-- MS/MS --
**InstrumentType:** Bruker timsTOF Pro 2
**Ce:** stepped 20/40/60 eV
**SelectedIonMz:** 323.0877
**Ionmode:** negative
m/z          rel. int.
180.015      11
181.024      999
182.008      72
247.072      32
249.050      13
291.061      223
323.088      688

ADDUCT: [M-H]-
FORMULA: C15H17FN2O3S
FRAGMENTS: 291.061 C14H12FN2O2S-, 247.072 C13H12FN2S-, 181.024 C8H6FN2S-
NEUTRAL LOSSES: CH4O (methanol) to 291.061
SMILES: COC(=O)CC(C)CC(=O)Nc1nc2c(C)c(F)ccc2s1
